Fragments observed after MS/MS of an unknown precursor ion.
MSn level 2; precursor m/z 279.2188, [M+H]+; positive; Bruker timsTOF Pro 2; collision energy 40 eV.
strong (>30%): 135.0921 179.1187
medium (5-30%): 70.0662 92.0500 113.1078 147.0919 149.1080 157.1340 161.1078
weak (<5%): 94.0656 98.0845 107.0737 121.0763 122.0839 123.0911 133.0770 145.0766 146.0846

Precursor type [M+H]+; M(neutral) = 279.2188 - 1.0073 = 278.2115 Da.
We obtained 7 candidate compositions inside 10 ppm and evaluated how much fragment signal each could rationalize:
C12H27FN4O2 -1.0 ppm, 13%
C15H26N4O +3.1 ppm, 93%
C8H23FN10 +8.6 ppm, 24%
Assigning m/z 179.1187 as C10H15N2O+ works for C15H26N4O; the same peak has no subformula in C8H23FN10.
Formula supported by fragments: C15H26N4O, +3.1 ppm, RDBE 5.
The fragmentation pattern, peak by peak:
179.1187 C10H15N2O+, loss of C5H12N2
161.1078 C10H13N2+, loss of C5H14N2O
157.1340 C8H17N2O+, loss of C7H10N2
149.1080 C9H13N2+, loss of C6H14N2O
147.0919 C9H11N2+, loss of C6H16N2O
135.0921 C8H11N2+, loss of C7H16N2O
113.1078 C6H13N2+, loss of C9H14N2O
92.0500 C6H6N+, loss of C9H21N3O
70.0662 C4H8N+, loss of C11H19N3O
The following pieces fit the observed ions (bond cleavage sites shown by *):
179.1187 *CC(O)CN(C)c1cccc(C)n1
161.1078 *CC(*)CN(C)c1cccc(C)n1
157.1340 *CC(O)CN1CCN(C)CC1
149.1080 *C(*)CN(C)c1cccc(C)n1
The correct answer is 1-[methyl(6-methylpyridin-2-yl)amino]-3-(4-methylpiperazin-1-yl)propan-2-ol, C15H26N4O, SMILES C1CN(C)CCN1CC(O)CN(C)c1cccc(C)n1.
